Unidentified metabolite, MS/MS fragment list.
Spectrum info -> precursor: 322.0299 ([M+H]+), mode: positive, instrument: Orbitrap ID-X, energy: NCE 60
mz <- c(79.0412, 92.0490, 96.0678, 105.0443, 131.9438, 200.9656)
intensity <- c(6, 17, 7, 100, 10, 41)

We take [M+H]+, so the intact neutral weighs 322.0299 - 1.0073 = 321.0226 Da.
Elemental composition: C12H12BrN5O, +0.3 ppm, RDBE 9.
Working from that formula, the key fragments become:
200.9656 C6H6BrN2O+, loss of C6H7N3
105.0443 C6H5N2+, loss of C6H8BrN3O
96.0678 C5H8N2+, loss of C7H5BrN3O
79.0412 C5H5N+, loss of C7H8BrN4O
Which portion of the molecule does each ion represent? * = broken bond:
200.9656 *C(=O)c1c(Br)c(C)nn1C
105.0443 *N=Cc1cccnc1
96.0678 *c1c(C)nn(C)c1*
79.0412 *c1cccnc1
Our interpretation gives 4-bromo-1,3-dimethyl-N'-(3-pyridinylmethylene)-1H-pyrazole-5-carbohydrazide (C12H12BrN5O): Cc1nn(C)c(C(=O)NN=Cc2cccnc2)c1Br
